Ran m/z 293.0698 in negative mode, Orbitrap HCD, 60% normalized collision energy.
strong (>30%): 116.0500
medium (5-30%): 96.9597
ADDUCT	[M+Cl]-
FORMULA	C14H14N2O3
